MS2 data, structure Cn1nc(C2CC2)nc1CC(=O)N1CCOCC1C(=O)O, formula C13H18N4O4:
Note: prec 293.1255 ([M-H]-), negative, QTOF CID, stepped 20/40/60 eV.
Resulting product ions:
```text
#1 130.0510 | 100 (C5H8NO3-)
#2 134.0723 | 19 (C7H8N3-)
#3 136.0879 | 37 (C7H10N3-)
#4 162.0675 | 30 (C8H8N3O-)
#5 180.0774 | 6 (C8H10N3O2-)
#6 249.1358 | 11 (C12H17N4O2-)
#7 293.1267 | 10 (C13H17N4O4-)
```
Ion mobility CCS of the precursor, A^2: 172.6
